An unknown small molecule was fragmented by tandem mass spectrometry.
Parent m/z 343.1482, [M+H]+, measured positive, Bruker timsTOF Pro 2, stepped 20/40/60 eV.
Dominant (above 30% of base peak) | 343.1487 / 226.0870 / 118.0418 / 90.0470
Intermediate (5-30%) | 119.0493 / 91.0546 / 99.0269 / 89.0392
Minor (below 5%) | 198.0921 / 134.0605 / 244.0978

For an [M+H]+ ion, the uncharged species has mass 343.1482 - 1.0073 = 342.1409 Da.
Got 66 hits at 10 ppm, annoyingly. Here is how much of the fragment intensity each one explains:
C12H22N8S2 +0.1 ppm, 99%
C19H22N2O2S +2.1 ppm, 99%
C14H23ClN6S +4.6 ppm, 99%
Both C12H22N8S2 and C19H22N2O2S rationalize the MS/MS pattern to the same extent, and the correct formula is C19H22N2O2S (+2.1 ppm, RDBE 10).
Peak-by-peak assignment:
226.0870 C14H12NO2+, loss of C5H11NS
119.0493 C8H7O+, loss of C11H16N2OS
118.0418 C8H6O+, loss of C11H17N2OS
99.0269 C5H7S+, loss of C14H16N2O2
91.0546 C7H7+, loss of C12H16N2O2S; benzyl/tropylium
90.0470 C7H6+, loss of C12H17N2O2S
89.0392 C7H5+, loss of C12H18N2O2S
Possible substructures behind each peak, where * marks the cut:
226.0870 *C(=O)c1cccc(COc2ccc(C)nc2)c1
119.0493 *Cc1cccc(C(*)=O)c1
118.0418 *Cc1cccc(C(*)=O)c1
99.0269 *C1CCSCC1
Pretty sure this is Cc1ccc(OCc2cccc(C(=O)NC3CCSCC3)c2)cn1 - formula checks out as C19H22N2O2S.
